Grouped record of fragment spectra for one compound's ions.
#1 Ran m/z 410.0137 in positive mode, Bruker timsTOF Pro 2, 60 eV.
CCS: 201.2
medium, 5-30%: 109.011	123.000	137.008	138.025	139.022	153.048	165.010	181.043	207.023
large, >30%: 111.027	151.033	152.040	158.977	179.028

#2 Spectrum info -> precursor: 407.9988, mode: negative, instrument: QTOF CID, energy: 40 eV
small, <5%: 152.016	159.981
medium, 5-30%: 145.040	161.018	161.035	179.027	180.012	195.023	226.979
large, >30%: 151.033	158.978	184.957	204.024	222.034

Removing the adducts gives 409.0064 from 410.0137 as [M+H]+; 409.0061 from 407.9988 as [M-H]-.
1. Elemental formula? C17H13Cl2N3O3S
2. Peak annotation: from the [M-H]- precursor, 222.034 C9H8N3O2S-, 204.024 C9H6N3OS-, 184.957 C8H3Cl2O-, 158.978 C7H5Cl2-, 151.033 C7H7N2S-
3. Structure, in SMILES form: Clc1cc(CC(=O)Nc2nc(-c3cc(C(N)=O)oc3C)cs2)ccc1Cl
